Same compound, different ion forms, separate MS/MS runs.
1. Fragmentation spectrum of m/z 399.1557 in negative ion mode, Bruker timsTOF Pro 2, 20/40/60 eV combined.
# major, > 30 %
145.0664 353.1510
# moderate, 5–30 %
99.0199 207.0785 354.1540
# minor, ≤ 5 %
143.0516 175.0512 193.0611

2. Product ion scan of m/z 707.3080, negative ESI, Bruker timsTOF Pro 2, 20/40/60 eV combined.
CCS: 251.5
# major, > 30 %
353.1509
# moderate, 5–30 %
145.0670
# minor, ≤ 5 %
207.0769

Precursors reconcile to 354.1575 from 399.1557 as [M+HCOO]-; 354.1576 from 707.3080 as [2M-H]-.
Q: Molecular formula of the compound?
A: C20H22N2O4
Q: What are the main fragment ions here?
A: from the [2M-H]- precursor, 353.1509 C20H21N2O4-, 207.0769 C10H11N2O3-, 145.0670 C10H9O-
Q: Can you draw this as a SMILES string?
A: COc1ccccc1C(=O)NCC(=O)NC1CCCc2c(O)cccc21
